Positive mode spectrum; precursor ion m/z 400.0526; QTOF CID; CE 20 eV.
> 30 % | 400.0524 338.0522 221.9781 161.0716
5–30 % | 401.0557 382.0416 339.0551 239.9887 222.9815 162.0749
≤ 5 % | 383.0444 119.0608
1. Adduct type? [M+H]+
2. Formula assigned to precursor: C19H15ClN3O3S+
3. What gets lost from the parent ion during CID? H2O (water) to 382.0416
4. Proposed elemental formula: C19H14ClN3O3S
5. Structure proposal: O=C(Nc1ccccc1N1CCOC1=O)c1csc(-c2cccc(Cl)c2)n1
